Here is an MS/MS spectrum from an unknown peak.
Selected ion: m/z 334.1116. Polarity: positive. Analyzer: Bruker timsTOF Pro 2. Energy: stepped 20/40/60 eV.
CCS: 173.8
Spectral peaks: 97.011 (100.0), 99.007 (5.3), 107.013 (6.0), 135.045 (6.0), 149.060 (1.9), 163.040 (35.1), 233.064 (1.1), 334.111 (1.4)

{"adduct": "[M+H]+", "neutral_mass": "333.1035", "precursor_ion": "C17H20NO4S+", "fragments": "163.040 C9H7O3+; 107.013 C6H3O2+; 97.011 C5H5S+", "formula": "C17H19NO4S", "rdbe": "9", "groups": "amide; methoxy; benzene ring; thiophene", "smiles": "COCCN(Cc1cccs1)C(=O)c1ccc2c(c1)OCCO2"}
